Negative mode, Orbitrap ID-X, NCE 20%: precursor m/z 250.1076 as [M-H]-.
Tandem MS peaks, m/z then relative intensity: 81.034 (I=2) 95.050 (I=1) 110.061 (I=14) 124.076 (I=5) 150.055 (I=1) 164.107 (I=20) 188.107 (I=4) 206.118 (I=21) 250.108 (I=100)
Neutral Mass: 251.1158
Candidate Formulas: C8H18ClN5O2 (-0.1 ppm), C7H18N5O3P (+0.6 ppm), C14H18FNS (+1.9 ppm), C11H19F2NOS (-2.6 ppm), C13H17NO4 (-3.5 ppm)
Formula: C13H17NO4
Groups: carboxylic acid, amide, piperidine, furan
Smiles: c1(C)cc(C)oc1C(=O)N1CCCCC1C(=O)O
